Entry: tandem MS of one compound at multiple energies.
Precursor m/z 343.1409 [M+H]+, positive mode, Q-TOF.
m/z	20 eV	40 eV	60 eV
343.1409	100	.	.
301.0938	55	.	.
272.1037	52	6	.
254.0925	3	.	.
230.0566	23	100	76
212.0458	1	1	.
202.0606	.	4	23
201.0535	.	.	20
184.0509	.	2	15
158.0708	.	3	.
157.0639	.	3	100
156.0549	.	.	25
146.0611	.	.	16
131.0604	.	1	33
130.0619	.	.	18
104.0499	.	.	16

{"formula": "C17H18N4O4", "smiles": "c1coc(-c2cc(C(=O)OC(C)C(N)=O)c3cnn(C(C)C)c3n2)c1", "name": "1-carbamoylethyl 6-(furan-2-yl)-1-(propan-2-yl)-1H-pyrazolo[3,4-b]pyridine-4-carboxylate"}
